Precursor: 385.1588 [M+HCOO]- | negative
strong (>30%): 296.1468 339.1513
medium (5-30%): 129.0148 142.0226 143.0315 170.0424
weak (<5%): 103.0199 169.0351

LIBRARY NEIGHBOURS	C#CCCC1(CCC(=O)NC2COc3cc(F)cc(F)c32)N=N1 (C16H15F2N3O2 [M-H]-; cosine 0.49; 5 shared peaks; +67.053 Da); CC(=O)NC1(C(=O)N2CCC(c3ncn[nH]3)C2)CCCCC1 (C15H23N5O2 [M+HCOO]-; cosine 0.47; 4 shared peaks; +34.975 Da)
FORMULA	C17H22F2N2O3
NAME	3-(4,6-difluoro-2,3-dihydro-1-benzofuran-3-yl)-1-[3-(oxan-2-yl)propyl]urea
SMILES	O=C(NCCCC1CCCCO1)NC1COc2cc(F)cc(F)c21
INSTRUMENT	Bruker timsTOF Pro 2
COLLISION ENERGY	stepped 20/40/60 eV
CCS	190.8
